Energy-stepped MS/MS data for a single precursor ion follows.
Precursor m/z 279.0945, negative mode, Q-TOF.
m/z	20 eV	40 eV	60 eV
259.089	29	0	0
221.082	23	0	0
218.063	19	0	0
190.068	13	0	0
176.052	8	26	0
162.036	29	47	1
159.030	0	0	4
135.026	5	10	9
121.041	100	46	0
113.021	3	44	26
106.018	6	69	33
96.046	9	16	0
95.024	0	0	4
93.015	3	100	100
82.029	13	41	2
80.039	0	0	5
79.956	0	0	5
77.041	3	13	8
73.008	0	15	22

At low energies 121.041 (C6H5N2O-) dominates the spectrum; 93.015 (C6H2F-) does so at high energies.
1. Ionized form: [M-H]-
2. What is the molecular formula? C14H14F2N2O2
3. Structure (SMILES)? c1(C(=O)NC(C)c2ccc(F)cc2F)c(C)noc1C
